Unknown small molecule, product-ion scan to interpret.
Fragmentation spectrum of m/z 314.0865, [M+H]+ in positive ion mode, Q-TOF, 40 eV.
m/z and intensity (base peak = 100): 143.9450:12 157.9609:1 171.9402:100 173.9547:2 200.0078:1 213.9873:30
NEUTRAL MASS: 313.0790
PRECURSOR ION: C13H21BrN3O+
FRAGMENTS: 213.9873 C8H9BrNO+, 171.9402 C5H3BrNO+, 143.9450 C4H3BrN+
FORMULA: C13H20BrN3O
RDBE: 5
GROUPS: amide, primary amine, piperidine, aryl bromide
SMILES: CC(C)n1cc(Br)cc1C(=O)N1CCC(N)CC1
NAME: 1-[4-bromo-1-(propan-2-yl)-1H-pyrrole-2-carbonyl]piperidin-4-amine
